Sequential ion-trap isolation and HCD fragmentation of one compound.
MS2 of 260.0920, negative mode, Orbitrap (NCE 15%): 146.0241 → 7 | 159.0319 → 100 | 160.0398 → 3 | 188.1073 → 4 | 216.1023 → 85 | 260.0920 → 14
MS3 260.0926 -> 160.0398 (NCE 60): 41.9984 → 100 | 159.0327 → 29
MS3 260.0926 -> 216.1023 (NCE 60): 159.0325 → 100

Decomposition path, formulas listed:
C14H14NO4- -(C5H8O2)-> C9H6NO2-
C14H14NO4- -(CO2)-> C13H14NO2-
adduct: [M-H]-
formula: C14H15NO4
smiles: CCCCC(C(=O)O)N1C(=O)c2ccccc2C1=O
